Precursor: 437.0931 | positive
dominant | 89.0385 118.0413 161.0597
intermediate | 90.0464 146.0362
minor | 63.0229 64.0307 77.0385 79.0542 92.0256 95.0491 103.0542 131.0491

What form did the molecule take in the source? [M+NH4]+. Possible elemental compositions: C20H18ClNO5S (-0.4 ppm), C12H15F5N5O2PS (-2.7 ppm), C18H17N3O5S2 (-4.0 ppm), C13H16Cl2FN9S (-4.2 ppm); 129 CHNOPSFCl formulas within 5 ppm. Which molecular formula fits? C20H18ClNO5S. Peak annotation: 161.0597 C10H9O2+, 103.0542 C8H7+, 90.0464 C7H6+, 89.0385 C7H5+, 77.0385 C6H5+. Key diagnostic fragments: 77.0385 = phenyl. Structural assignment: COc1cccc2cc(CNC(=O)C3(S(=O)(=O)c4ccc(Cl)cc4)CC3)oc12. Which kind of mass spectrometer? Orbitrap ID-X, MSn scans merged into one pseudo-MS2. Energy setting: stepped or merged NCE 15/20/40/60.
